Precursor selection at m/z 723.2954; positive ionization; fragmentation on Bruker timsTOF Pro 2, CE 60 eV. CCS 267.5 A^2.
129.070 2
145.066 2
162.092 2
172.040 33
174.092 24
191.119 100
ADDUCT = [2M+H]+
FORMULA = C21H19N3O3
FRAGMENTS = 191.119 C11H15N2O+, 174.092 C11H12NO+, 172.040 C10H6NO2+
GROUPS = amide, benzene ring, pyridine, pyrrolidine
SMILES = NC(=O)C1CN(C(=O)c2c[nH]c(=O)c3ccccc23)CC1c1ccccc1
